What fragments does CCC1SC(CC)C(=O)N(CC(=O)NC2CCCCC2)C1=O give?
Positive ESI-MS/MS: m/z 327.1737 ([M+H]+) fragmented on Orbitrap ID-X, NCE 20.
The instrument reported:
s (over 30%):
100.1120, 172.0791, 200.0739, 228.0689, 327.1735
m (5 to 30%):
157.1335, 299.1791
w (up to 5%):
144.0841, 218.0846
